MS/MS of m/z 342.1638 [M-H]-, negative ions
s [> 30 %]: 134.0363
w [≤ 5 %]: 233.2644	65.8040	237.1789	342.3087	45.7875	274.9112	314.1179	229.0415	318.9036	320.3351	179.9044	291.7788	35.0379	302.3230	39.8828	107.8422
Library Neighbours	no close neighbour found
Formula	C16H23F2N3O3
Fragments	134.0363 C6H4N3O-
Smiles	CCOC1CC(NC(=O)c2ccnn2CC(F)F)C12CCOCC2
Name	1-(2,2-difluoroethyl)-N-{3-ethoxy-7-oxaspiro[3.5]nonan-1-yl}-1H-pyrazole-5-carboxamide
Instrument	Bruker timsTOF Pro 2
Collision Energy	40 eV
Ccs	191.0
